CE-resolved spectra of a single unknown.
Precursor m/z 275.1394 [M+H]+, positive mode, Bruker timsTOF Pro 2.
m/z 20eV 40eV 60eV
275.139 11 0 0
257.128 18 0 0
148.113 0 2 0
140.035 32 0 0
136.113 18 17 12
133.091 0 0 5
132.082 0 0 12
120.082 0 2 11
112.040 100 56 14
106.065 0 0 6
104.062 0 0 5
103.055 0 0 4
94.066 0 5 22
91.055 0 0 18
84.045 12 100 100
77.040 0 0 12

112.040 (C5H6NO2+) dominates at low energy and 84.045 (C4H6NO+) at high energy.
List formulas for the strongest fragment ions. 257.128 C15H17N2O2+, 140.035 C6H6NO3+, 136.113 C9H14N+, 132.082 C9H10N+, 120.082 C8H10N+, 112.040 C5H6NO2+, 94.066 C6H8N+, 91.055 C7H7+. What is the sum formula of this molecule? C15H18N2O3. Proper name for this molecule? 2-(2,5-dioxopyrrolidin-1-yl)-N-[4-(propan-2-yl)phenyl]acetamide. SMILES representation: CC(C)c1ccc(NC(=O)CN2C(=O)CCC2=O)cc1.
